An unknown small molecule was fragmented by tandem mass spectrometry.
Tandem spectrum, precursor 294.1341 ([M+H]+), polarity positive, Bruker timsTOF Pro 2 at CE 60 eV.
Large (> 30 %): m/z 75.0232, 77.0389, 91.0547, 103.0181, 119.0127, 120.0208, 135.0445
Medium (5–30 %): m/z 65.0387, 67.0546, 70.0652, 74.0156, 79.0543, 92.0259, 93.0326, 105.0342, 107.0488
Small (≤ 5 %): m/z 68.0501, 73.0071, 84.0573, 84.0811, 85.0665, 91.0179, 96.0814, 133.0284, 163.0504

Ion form [M+H]+; neutral M computed as 294.1341 - 1.0073 = 293.1268.
Formula: C15H19NO5, +1.7 ppm, RDBE 7 (one of 22 candidates at 10 ppm).
Annotated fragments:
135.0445 C8H7O2+, loss of C7H13NO3
120.0208 C7H4O2+, loss of C8H16NO3
119.0127 C7H3O2+, loss of C8H17NO3
103.0181 C7H3O+, loss of C8H17NO4
91.0547 C7H7+, loss of C8H13NO5
77.0389 C6H5+, loss of C9H15NO5; phenyl
75.0232 C6H3+, loss of C9H17NO5
The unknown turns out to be methyl 4-({[(oxolan-2-yl)methyl]carbamoyl}methoxy)benzoate; its formula is C15H19NO5 and its SMILES is C(Oc1ccc(C(=O)OC)cc1)C(=O)NCC1CCCO1.
